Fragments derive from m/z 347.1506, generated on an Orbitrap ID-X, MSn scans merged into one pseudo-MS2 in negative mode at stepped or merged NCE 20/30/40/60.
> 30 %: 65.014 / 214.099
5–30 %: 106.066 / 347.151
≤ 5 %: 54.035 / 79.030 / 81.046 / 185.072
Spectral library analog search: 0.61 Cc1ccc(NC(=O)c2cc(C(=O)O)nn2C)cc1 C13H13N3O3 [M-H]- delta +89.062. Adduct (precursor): [M-H]-. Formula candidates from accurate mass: C20H20N4O2 (-2.2 ppm), C13H17FN10O (+2.3 ppm), C9H25FN6O5S (-3.6 ppm), C17H29FO2S2 (-4.1 ppm), C18H19F3N4 (+4.9 ppm); 33 CHNOPSFCl formulas within 5 ppm. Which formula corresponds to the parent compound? C20H20N4O2. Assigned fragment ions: 214.099 C12H12N3O-; 106.066 C7H8N-. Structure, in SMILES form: Cc1ccc(NC(=O)c2cc(C(=O)Nc3ccc(C)cc3)n(C)n2)cc1.
